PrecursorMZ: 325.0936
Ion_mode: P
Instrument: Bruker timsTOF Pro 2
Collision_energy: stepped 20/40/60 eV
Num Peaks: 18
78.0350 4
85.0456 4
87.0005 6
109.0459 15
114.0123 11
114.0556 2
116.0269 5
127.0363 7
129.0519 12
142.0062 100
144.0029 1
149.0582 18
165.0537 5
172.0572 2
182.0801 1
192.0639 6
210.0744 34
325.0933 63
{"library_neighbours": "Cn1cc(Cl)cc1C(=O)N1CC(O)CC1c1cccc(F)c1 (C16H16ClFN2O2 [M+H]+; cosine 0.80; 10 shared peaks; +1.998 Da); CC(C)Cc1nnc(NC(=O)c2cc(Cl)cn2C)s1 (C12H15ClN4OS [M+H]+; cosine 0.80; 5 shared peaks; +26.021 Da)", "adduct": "[M+H]+", "formula": "C13H16ClF3N2O2", "precursor_ion": "C13H17ClF3N2O2+", "fragments": "210.0744 C8H11F3NO2+; 149.0582 C7H8F3+; 129.0519 C4H8F3O+; 127.0363 C4H6F3O+; 109.0459 C4H7F2O+", "rdbe": "5", "groups": "amide; alcohol; piperidine; trifluoromethyl; aryl chloride", "smiles": "Cn1cc(Cl)cc1C(=O)N1CCCCC1C(O)C(F)(F)F"}
